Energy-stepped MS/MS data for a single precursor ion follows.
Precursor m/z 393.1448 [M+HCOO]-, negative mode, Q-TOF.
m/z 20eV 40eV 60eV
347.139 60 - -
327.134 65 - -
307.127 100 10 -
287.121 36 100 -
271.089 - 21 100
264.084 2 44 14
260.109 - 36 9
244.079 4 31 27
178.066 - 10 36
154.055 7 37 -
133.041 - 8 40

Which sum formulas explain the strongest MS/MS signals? 347.139 C16H19F4N2O2-; 307.127 C16H17F2N2O2-; 264.084 C14H12F2NO2-; 260.109 C15H15FNO2-; 154.055 C7H7FN2O-
So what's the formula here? C16H20F4N2O2
What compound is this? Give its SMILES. COCc1cc(CNC(=O)C2CN(C)CC2C(F)(F)F)ccc1F
